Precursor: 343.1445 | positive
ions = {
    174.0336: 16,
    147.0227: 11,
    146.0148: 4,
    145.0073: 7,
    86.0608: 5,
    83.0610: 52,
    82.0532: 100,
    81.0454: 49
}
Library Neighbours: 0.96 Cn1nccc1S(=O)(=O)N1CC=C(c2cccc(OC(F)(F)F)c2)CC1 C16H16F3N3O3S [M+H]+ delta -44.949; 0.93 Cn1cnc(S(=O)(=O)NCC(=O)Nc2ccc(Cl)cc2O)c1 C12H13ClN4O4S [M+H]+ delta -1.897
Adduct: [M+H]+
Neutral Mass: 342.1362
Formula: C14H22N4O4S
Fragments: 83.0610 C4H7N2+, 82.0532 C4H6N2+, 81.0454 C4H5N2+
Name: N-{2-[3-(cyclopropylmethyl)morpholin-4-yl]-2-oxoethyl}-1-methyl-1H-imidazole-4-sulfonamide
Smiles: Cn1cnc(S(=O)(=O)NCC(=O)N2CCOCC2CC2CC2)c1
Instrument: Bruker timsTOF Pro 2
Collision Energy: 60 eV
Ccs: 179.9
